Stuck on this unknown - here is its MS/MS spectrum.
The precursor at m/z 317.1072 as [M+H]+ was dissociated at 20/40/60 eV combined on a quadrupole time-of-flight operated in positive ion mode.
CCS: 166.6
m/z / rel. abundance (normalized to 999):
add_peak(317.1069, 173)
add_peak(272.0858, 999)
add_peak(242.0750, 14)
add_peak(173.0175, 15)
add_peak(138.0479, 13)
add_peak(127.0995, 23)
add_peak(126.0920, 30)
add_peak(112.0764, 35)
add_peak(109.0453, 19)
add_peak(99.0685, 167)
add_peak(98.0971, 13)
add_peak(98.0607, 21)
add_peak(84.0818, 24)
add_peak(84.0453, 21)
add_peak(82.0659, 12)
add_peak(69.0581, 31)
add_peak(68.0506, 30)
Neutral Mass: 316.0990
Precursor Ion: C14H19ClFN2O3+
Neutral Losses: CH3NO (formamide (or NH3 + CO)) to 272.0858
Formula: C14H18ClFN2O3
Groups: amide, tertiary amine, benzene ring, morpholine, aryl fluoride, aryl chloride
Smiles: CC1OCCN(CCOc2ccc(F)cc2Cl)C1C(N)=O
